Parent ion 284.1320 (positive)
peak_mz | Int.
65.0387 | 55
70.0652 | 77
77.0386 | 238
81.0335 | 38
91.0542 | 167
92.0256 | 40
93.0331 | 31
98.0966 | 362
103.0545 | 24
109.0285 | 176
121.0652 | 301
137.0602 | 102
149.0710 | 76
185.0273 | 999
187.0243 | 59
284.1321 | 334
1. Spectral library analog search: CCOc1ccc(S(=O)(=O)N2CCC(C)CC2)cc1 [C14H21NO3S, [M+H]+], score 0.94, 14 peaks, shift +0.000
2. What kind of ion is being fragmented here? [M+H]+
3. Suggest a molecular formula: C14H21NO3S
4. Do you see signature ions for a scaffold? 77.0386 = phenyl
5. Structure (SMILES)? CCOc1ccc(S(=O)(=O)N2CCCCCC2)cc1
6. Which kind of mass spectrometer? Bruker timsTOF Pro 2
7. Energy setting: stepped 20/40/60 eV
8. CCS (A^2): 163.8
